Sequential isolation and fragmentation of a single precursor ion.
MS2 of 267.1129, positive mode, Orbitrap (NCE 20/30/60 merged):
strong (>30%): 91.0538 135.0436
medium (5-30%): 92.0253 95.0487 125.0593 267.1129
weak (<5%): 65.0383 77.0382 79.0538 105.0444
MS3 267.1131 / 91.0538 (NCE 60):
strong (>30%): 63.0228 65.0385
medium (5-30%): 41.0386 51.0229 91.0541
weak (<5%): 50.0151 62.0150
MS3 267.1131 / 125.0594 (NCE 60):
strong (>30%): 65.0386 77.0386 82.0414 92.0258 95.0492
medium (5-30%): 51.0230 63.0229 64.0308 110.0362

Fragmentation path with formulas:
C16H15N2O2+, minus C9H8N2O2 gives C7H7+
Adduct: [M+H]+
Formula: C16H14N2O2
Name: 3-benzyl-5-(4-methoxyphenyl)-1,2,4-oxadiazole
Smiles: COc1ccc(-c2nc(Cc3ccccc3)no2)cc1
